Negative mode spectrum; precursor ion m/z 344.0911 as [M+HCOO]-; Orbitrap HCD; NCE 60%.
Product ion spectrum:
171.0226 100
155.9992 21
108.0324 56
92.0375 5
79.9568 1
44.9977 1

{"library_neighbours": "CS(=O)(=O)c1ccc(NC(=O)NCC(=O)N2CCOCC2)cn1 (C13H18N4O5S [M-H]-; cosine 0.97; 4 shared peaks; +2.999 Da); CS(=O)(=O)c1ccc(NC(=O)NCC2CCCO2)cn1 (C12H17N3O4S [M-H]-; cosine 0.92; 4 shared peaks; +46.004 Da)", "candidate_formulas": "C7H18ClN7O2S (-0.8 ppm), C10H19F2N3OS2 (-2.9 ppm), C12H17N3O4S (-3.6 ppm), C12H14FN3O5 (+3.8 ppm), C10H16F3N3O2S (+4.6 ppm); 22 CHNOPSFCl formulas within 5 ppm", "formula": "C12H17N3O4S", "fragments": "171.0226 C6H7N2O2S-, 155.9992 C5H4N2O2S-, 108.0324 C5H4N2O-, 92.0375 C5H4N2-", "smiles": "CS(=O)(=O)c1ccc(NC(=O)NC2CCOCC2)cn1"}
